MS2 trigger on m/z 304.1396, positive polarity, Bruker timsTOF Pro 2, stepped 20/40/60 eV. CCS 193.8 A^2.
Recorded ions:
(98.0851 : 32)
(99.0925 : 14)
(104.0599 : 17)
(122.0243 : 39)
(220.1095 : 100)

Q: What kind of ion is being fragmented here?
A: [M+H]+
Q: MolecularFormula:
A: C14H17N5O3
Q: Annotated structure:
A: Cc1noc(C2CN(C(=O)c3ccc(O)nc3)CCN2C)n1
Q: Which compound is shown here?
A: 5-[4-methyl-3-(3-methyl-1,2,4-oxadiazol-5-yl)piperazine-1-carbonyl]pyridin-2-ol
